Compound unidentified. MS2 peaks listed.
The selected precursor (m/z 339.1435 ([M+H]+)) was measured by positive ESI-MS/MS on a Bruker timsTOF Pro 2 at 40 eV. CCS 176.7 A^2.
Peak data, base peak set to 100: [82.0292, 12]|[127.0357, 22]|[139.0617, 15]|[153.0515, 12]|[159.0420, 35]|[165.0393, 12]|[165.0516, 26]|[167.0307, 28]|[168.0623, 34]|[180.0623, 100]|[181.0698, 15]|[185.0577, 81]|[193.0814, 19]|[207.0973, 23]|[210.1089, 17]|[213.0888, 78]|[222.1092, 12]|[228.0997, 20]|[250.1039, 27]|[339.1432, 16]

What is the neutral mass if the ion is [M+H]+? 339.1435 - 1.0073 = 338.1362 Da.
Accurate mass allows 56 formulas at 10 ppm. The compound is C16H17F3N4O (+2.3 ppm, 9 rings plus double bonds).
Explaining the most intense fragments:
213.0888 C12H12F3+, loss of C4H6N4O
185.0577 C10H8F3+, loss of C6H10N4O
180.0623 C10H8F2N+, loss of C6H10FN3O
168.0623 C9H8F2N+, loss of C7H10FN3O
159.0420 C8H6F3+, loss of C8H12N4O
Rough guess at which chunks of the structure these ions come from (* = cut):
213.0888 *CCC(C)C(*)c1ccc(C(F)(F)F)cc1
185.0577 *C(C)C(*)c1ccc(C(F)(F)F)cc1
159.0420 *C(*)c1ccc(C(F)(F)F)cc1
Structure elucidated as CC1CCN(C(=O)c2cnnn2C)C1c1ccc(C(F)(F)F)cc1; its formula is C16H17F3N4O.
